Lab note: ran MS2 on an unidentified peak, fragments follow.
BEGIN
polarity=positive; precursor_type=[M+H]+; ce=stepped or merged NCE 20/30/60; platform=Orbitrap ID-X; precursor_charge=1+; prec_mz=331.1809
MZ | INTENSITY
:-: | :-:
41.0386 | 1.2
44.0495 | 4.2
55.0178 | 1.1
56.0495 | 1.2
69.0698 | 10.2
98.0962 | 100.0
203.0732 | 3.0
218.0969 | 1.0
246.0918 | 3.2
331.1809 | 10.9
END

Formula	C22H22N2O
Smiles	c12cc(-c3ccc(C#N)cc3)ccc1oc(CCN1CCCC1C)c2
